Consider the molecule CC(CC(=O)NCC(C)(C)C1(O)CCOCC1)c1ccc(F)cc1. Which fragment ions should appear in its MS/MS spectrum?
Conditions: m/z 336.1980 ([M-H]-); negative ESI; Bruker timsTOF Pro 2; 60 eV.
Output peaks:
mz:180.084 relInt:31
mz:164.050 relInt:6
mz:163.056 relInt:45
mz:148.033 relInt:100
mz:143.051 relInt:6
mz:125.095 relInt:13
mz:120.082 relInt:31
mz:115.055 relInt:11
mz:97.068 relInt:14
mz:95.039 relInt:11
mz:95.030 relInt:50
CCS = 184.6
